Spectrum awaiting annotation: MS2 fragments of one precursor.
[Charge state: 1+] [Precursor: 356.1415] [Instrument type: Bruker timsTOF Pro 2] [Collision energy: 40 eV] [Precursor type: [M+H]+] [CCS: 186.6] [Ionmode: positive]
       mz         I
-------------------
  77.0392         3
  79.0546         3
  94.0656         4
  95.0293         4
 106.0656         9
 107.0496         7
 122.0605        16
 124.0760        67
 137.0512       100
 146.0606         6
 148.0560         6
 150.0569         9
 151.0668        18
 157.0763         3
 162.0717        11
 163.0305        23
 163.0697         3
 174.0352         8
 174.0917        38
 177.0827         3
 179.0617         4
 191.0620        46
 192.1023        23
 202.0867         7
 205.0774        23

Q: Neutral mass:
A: 355.1332
Q: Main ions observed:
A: 191.0620 C10H8FN2O+, 137.0512 C7H6FN2+, 124.0760 C7H10NO+
Q: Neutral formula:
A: C19H18FN3O3
Q: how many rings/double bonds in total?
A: 12
Q: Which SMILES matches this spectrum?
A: Cc1ccc(NC(=O)CCCc2nc(-c3ccc(F)cc3)no2)c(O)c1
